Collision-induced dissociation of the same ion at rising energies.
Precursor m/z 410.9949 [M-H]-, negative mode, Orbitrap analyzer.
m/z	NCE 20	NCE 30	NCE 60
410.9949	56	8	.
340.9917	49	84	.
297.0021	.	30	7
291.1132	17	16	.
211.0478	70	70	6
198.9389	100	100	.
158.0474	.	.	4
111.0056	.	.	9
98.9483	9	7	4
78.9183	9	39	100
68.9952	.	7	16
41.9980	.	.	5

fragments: 297.0021 C15H10BrN2-; 211.0478 C10H6F3N2-; 78.9183 Br-; 68.9952 CF3-
formula: C17H12BrF3N2O2
smiles: O=C(c1ccccc1)N1N=C(c2cccc(Br)c2)CC1(O)C(F)(F)F
name: 1-benzoyl-3-(3-bromophenyl)-5-(trifluoromethyl)-4,5-dihydro-1H-pyrazol-5-ol
